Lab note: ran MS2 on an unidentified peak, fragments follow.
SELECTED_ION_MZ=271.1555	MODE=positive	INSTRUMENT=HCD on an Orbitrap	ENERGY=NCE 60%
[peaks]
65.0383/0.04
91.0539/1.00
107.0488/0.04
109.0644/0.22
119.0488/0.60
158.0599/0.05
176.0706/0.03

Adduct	[M+H]+
Neutral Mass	270.1481
Precursor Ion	C15H19N4O+
Formula	C15H18N4O
Groups	amide; benzene ring; pyrrolidine
Smiles	c1ccc(C(=O)N2CCC(c3n[nH]c(C)n3)C2)c(C)c1
Name	5-methyl-3-[1-(2-methylbenzoyl)pyrrolidin-3-yl]-1H-1,2,4-triazole
